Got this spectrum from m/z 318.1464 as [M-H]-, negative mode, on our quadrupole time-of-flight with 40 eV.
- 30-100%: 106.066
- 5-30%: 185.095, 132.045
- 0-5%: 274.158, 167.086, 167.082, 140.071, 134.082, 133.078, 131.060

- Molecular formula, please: C16H21N3O4
- Any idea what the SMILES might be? C1CCN(CC(=O)O)C(=O)C(NC(=O)Cc2ccc(C)nc2)C1
